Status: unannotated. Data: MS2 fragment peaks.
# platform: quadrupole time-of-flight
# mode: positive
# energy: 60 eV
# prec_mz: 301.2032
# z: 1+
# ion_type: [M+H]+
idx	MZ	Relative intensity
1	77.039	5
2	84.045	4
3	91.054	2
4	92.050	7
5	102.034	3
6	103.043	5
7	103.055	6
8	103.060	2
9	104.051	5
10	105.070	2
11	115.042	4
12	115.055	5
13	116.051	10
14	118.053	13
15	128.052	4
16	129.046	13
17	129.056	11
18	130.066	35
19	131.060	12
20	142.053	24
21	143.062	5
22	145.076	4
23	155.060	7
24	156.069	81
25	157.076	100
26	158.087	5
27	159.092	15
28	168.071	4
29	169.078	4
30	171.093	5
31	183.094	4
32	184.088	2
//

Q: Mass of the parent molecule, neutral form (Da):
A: 300.1950
Q: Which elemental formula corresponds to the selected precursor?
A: C17H25N4O+
Q: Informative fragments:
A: 77.039 = phenyl
Q: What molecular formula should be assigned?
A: C17H24N4O
Q: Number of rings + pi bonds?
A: 8
Q: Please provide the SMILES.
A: c12ccccc1nc(CN1CCOC(CN(C)C)C1)c(C)n2
